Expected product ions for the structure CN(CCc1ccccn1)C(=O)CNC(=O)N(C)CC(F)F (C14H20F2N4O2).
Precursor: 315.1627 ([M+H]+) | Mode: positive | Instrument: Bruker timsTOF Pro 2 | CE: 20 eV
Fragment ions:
# Large, above 30% of base peak
137.1081, 220.1084 [C11H14N3O2+]
# Medium, 5-30%
94.0657 [C6H8N+], 106.0657 [C4H9FNO+], 151.0685 [C5H9F2N2O+], 179.0635 [C6H9F2N2O2+], 315.1627 [C14H21F2N4O2+]
# Small, below 5%
122.0418 [C4H6F2NO+]
